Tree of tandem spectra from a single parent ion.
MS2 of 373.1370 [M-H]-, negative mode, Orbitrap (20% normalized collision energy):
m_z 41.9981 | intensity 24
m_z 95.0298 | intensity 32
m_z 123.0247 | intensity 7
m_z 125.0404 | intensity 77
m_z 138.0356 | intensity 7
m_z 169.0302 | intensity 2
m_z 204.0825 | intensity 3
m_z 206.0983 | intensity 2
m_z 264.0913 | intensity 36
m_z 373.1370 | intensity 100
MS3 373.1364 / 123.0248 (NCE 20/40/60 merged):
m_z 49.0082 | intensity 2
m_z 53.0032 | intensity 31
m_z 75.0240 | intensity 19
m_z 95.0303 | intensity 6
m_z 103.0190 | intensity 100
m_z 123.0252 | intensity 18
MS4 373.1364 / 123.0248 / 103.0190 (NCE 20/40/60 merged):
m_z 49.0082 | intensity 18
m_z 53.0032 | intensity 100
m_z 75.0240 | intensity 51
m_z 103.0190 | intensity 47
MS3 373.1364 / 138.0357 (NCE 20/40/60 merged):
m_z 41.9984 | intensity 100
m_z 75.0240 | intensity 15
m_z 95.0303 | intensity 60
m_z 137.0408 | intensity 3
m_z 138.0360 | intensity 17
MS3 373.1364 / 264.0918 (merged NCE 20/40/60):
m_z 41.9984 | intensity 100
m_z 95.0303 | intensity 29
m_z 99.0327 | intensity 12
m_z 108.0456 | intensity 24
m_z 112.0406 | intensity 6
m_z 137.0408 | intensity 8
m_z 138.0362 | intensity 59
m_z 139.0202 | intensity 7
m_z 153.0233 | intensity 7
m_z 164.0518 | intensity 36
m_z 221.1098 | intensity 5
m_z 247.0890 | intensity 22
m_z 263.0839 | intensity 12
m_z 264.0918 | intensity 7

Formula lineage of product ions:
C20H19F2N2O3-, minus C13H15FN2O2 gives C7H4FO-, minus FH gives C7H3O-
C20H19F2N2O3-, minus C13H14FNO2 gives C7H5FNO-
C20H19F2N2O3-, minus C7H6F gives C13H13FN2O3-
Formula: C20H20F2N2O3
Smiles: O=C(NOCc1ccc(F)cc1)C1CCCN(C(=O)c2ccc(F)cc2)C1
